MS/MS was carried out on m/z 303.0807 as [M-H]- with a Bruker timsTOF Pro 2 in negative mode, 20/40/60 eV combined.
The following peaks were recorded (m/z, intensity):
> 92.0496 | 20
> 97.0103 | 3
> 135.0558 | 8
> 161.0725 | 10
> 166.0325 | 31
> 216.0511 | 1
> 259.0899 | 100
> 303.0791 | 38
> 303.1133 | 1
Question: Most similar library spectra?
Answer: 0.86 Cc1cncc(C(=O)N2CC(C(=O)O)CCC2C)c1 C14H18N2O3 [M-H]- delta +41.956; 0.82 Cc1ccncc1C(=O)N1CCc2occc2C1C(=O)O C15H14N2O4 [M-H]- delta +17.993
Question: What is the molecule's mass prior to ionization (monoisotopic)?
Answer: 304.0882
Question: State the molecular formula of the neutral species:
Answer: C15H16N2O3S
Question: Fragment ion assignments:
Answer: 259.0899 C14H15N2OS-, 166.0325 C8H8NOS-, 161.0725 C9H9N2O-, 135.0558 C7H7N2O-, 92.0496 C6H6N-
Question: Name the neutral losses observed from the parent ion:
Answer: CO2 (carbon dioxide) to 259.0899
Question: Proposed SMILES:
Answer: Cc1ncc(C(=O)O)cc1C(=O)NC(C)Cc1ccsc1
Question: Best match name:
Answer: 6-methyl-5-{[1-(thiophen-3-yl)propan-2-yl]carbamoyl}pyridine-3-carboxylic acid
